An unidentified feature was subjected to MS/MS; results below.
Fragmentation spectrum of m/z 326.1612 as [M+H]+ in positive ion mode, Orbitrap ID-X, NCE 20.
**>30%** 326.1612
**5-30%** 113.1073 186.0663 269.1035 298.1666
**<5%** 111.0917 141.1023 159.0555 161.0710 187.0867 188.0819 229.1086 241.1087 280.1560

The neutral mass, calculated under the [M+H]+ assumption, is 326.1612 - 1.0073 = 325.1539 Da.
Note: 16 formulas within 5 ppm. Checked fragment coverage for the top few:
C17H19N5O2 +0.1 ppm, 100%
C9H20F5N5O2 +0.6 ppm, 46%
C9H21ClFN9O -0.7 ppm, 94%
C12H20ClN9 +2.8 ppm, 67%
C14H20FN5O3 -3.4 ppm, 34%
m/z 280.1560 fits C16H18N5+ from C17H19N5O2 but has no sub-formula in C9H21ClFN9O.
The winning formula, C17H19N5O2, shows a +0.1 ppm deviation and RDBE 11.
Here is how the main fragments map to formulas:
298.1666 C16H20N5O+, loss of carbon monoxide (CO)
269.1035 C14H13N4O2+, loss of C3H7N
241.1087 C13H13N4O+, loss of C4H7NO
186.0663 C10H8N3O+, loss of C7H12N2O
113.1073 C6H13N2+, loss of C11H7N3O2
111.0917 C6H11N2+, loss of C11H9N3O2
We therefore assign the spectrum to Cc1ccc(-n2cnnc2)c(C(=O)N2CCN(C3CC3)C(=O)C2)c1, a compound of formula C17H19N5O2.
